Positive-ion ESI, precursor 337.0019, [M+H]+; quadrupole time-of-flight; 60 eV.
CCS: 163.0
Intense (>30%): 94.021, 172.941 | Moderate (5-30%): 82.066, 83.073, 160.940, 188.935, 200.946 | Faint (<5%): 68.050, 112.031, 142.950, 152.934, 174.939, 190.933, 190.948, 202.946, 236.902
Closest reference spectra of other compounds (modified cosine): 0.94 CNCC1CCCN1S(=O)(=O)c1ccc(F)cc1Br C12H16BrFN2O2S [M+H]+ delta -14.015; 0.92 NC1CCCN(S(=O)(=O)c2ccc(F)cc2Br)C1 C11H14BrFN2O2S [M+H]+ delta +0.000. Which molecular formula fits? C11H14BrFN2O2S. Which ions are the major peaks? 172.941 C6H3BrF+, 94.021 C6H3F+, 83.073 C5H9N+, 82.066 C5H8N+. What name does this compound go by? 1-[1-(2-bromo-4-fluorobenzenesulfonyl)pyrrolidin-3-yl]methanamine. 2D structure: NCC1CCN(S(=O)(=O)c2ccc(F)cc2Br)C1.
